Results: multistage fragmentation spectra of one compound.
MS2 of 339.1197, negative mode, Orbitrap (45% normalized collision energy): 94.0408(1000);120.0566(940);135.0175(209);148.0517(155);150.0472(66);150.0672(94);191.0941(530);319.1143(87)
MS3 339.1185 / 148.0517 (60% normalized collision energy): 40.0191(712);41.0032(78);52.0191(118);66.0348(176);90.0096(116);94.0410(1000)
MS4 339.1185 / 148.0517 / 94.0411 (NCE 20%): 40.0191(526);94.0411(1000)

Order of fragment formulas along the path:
C14H14F3N6O-, minus C7H8F3N3 gives C7H6N3O-, minus C3H2O gives C4H4N3-
Question: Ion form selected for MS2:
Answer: [M-H]-
Question: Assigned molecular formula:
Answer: C14H15F3N6O
Question: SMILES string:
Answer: C1Cn2c(cnc2C(F)(F)F)CN1C(=O)C1CCc2n[nH]nc2C1
